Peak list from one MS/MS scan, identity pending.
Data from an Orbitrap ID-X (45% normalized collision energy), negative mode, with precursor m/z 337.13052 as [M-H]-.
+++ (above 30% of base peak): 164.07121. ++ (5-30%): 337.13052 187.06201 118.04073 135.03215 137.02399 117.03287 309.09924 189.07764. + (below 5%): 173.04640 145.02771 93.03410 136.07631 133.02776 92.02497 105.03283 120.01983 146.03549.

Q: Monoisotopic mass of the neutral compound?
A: 338.1379
Q: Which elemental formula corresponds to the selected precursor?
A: C18H17N4O3-
Q: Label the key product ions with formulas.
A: 309.09924 C16H13N4O3-, 189.07764 C9H9N4O-, 187.06201 C9H7N4O-, 173.04640 C8H5N4O-, 164.07121 C9H10NO2-, 145.02771 C7H3N3O-, 118.04073 C6H4N3-, 117.03287 C6H3N3-
Q: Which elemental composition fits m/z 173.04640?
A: C8H5N4O-
Q: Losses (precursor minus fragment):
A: C2H4 (ethylene) to 309.09924
Q: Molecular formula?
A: C18H18N4O3
Q: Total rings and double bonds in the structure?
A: 12
Q: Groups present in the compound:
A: amide; benzene ring; pyridine; imidazole
Q: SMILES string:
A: CCN(Cc1ccc2c(c1)OCCO2)C(=O)c1cnc2nc[nH]c2c1
